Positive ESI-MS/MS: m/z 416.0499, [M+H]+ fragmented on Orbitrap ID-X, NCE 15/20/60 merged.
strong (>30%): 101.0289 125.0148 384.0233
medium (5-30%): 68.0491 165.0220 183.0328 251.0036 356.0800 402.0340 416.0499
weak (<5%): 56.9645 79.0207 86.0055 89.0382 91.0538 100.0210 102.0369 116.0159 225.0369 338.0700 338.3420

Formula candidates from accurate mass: C16H18ClN3O4S2 (-0.2 ppm), C14H14FN5O5S2 (+1.4 ppm), C12H16F6NO4PS (-3.8 ppm); 124 CHNOPSFCl formulas within 5 ppm
Which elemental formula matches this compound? C16H18ClN3O4S2
Precursor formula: C16H19ClN3O4S2+
Losses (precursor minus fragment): CH4O (methanol) to 384.0233
Class-specific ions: 125.0148 = chlorobenzyl, 91.0538 = benzyl/tropylium
Assigned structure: COC(=O)c1cn(Cc2ccc(Cl)cc2)nc1S(=O)(=O)N1CCSCC1
